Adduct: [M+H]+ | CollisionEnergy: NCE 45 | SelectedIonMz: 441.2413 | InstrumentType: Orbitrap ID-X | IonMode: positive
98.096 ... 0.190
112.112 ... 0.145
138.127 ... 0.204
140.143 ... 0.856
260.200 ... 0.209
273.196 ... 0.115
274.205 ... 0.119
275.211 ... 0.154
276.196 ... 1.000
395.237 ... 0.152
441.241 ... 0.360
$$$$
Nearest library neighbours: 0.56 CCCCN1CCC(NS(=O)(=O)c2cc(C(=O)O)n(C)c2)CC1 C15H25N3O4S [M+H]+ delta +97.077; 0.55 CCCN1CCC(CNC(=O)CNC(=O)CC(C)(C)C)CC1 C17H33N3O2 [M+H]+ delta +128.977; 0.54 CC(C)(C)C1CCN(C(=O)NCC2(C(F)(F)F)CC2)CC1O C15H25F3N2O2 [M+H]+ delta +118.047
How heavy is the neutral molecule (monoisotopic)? 440.2345
Candidate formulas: C20H38F2N2O2S2 (-0.6 ppm), C14H32N8O8 (-0.7 ppm), C22H36N2O5S (-1.1 ppm); 58 CHNOPSFCl formulas within 5 ppm
What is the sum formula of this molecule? C22H36N2O5S
Which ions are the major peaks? 276.196 C17H26NO2+, 260.200 C17H26NO+, 140.143 C9H18N+
What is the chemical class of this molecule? Amino acids, peptides, and analogues
Which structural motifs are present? carboxylic acid, secondary amine, sulfonamide, benzene ring, piperidine
Chemical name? tirofiban
Elucidated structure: C(C)CCS(=O)(=O)NC(Cc1ccc(OCCCCC2CCNCC2)cc1)C(=O)O
